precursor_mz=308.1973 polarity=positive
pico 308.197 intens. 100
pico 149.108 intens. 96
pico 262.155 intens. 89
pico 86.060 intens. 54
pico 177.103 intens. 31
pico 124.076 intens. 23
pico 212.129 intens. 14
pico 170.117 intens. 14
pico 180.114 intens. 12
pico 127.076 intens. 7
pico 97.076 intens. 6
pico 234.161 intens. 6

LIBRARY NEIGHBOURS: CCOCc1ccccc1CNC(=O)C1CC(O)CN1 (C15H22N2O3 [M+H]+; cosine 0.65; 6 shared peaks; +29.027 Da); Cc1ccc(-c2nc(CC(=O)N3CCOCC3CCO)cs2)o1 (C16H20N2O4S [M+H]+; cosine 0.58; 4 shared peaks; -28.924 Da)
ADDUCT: [M+H]+
NEUTRAL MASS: 307.1896
FORMULA: C16H25N3O3
PRECURSOR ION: C16H26N3O3+
SMILES: CCOC1CC(C(=O)N2CCOCC2c2c(C)n[nH]c2C)C1
INSTRUMENT: Bruker timsTOF Pro 2
COLLISION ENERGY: 20 eV
CCS: 182.2
